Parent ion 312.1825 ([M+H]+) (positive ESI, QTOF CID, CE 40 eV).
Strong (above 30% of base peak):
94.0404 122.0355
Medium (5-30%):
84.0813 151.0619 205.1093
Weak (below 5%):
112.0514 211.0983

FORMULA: C17H21N5O
SMILES: Cc1ccc(NC2CCN(C(=O)c3nccnc3N)CC2)cc1
NAME: 3-{4-[(4-methylphenyl)amino]piperidine-1-carbonyl}pyrazin-2-amine
